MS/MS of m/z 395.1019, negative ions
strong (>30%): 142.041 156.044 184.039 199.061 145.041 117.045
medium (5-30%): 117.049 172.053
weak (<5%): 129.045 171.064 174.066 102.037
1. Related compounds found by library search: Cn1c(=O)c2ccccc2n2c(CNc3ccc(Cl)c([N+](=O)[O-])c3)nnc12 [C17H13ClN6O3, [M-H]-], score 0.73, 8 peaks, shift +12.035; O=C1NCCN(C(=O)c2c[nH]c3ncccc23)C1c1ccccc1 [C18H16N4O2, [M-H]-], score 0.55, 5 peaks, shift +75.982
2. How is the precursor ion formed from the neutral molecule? [M-H]-
3. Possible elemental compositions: C18H21ClN2O6 (+0.9 ppm), C19H17ClN6O2 (-2.5 ppm), C15H20F4N4S2 (+6.6 ppm), C17H13F5N6 (-7.6 ppm); 193 CHNOPSFCl formulas within 10 ppm
4. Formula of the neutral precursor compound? C19H17ClN6O2
5. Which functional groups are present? amide, aniline nitrogen, benzene ring, pyrimidine, aryl chloride
6. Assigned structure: CNC(=O)c1ccc(NCc2nnc3n(C)c(=O)c4ccccc4n23)cc1Cl
7. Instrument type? Bruker timsTOF Pro 2
8. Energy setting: 60 eV
9. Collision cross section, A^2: 195.9
